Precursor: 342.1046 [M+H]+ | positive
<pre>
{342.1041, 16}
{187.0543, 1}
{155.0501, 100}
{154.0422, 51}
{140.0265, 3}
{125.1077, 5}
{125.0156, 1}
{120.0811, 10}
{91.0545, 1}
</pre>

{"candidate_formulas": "C15H20ClN3O2S (+2.5 ppm), C12H18ClF2N3O4 (+5.7 ppm), C15H17ClFN3O3 (+9.0 ppm); 80 CHNOPSFCl formulas within 10 ppm", "formula": "C15H20ClN3O2S", "fragments": "154.0422 C8H9ClN+, 140.0265 C7H7ClN+, 125.1077 C7H13N2+, 120.0811 C8H10N+", "groups": "aniline nitrogen, sulfonamide, benzene ring, imidazole, aryl chloride", "smiles": "Cc1ccc(N(C)S(=O)(=O)c2cn(CC(C)C)cn2)cc1Cl", "instrument": "Bruker timsTOF Pro 2", "collision_energy": "stepped 20/40/60 eV", "ccs": "178.5"}
